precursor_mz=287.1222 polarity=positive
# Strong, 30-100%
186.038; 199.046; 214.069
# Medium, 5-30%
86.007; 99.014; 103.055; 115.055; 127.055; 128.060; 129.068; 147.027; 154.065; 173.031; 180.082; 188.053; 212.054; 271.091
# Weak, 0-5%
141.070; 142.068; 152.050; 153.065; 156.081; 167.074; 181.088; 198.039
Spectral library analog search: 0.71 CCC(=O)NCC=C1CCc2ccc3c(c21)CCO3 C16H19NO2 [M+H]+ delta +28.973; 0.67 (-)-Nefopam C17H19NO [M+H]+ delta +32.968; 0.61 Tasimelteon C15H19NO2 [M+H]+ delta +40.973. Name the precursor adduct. [M+H]+. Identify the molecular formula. C16H18N2OS. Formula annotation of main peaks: 271.091 C15H15N2OS+; 214.069 C13H12NS+; 212.054 C13H10NS+; 188.053 C11H10NS+; 186.038 C11H8NS+; 129.068 C10H9+; 127.055 C10H7+; 103.055 C8H7+. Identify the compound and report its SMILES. CNC(=O)c1cnc(C=Cc2ccc(C(C)C)cc2)s1. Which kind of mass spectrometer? Bruker timsTOF Pro 2. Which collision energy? 60 eV. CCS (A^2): 176.4.
